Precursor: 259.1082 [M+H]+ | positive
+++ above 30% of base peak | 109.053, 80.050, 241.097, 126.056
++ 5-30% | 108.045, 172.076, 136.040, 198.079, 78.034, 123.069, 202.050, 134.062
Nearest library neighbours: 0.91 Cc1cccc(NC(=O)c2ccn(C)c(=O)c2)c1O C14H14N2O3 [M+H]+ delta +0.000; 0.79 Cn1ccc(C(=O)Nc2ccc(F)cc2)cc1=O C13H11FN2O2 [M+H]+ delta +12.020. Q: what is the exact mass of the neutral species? 258.1004. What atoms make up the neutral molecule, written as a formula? C14H14N2O3. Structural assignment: Cc1ccc(O)c(NC(=O)c2ccn(C)c(=O)c2)c1. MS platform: Bruker timsTOF Pro 2. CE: 40 eV. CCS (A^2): 163.6.
